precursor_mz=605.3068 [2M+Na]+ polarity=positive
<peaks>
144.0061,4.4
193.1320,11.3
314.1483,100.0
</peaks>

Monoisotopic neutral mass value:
291.1583
Formula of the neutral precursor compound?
C15H21N3O3
Precursor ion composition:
C30H42N6NaO6+
Q: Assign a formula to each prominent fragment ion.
314.1483 C15H21N3NaO3+; 193.1320 C9H18N2NaO+; 144.0061 C6H3NNaO2+
What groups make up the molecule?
amide, lactam, pyridine
Proposed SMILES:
O=C(NCCCN1CCCCCC1=O)c1cccnc1O
MS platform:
Bruker timsTOF Pro 2
Energy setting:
stepped 20/40/60 eV
Collision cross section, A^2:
240.3
